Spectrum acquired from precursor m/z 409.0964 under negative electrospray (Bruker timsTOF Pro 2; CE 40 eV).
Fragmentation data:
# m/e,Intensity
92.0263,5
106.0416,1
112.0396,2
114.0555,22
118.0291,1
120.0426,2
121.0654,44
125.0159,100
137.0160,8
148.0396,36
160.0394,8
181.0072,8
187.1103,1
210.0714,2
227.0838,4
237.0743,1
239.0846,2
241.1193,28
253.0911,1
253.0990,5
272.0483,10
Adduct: [M-H]-
Neutral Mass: 410.1033
Precursor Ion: C22H18ClN2O4-
Formula: C22H19ClN2O4
Groups: carboxylic acid; amide; benzene ring; pyridine; aryl chloride
Smiles: O=C(NC(Cc1ccccc1Cl)C(=O)O)c1cccc(OCc2cccnc2)c1
Name: 3-(2-chlorophenyl)-2-({3-[(pyridin-3-yl)methoxy]phenyl}formamido)propanoic acid
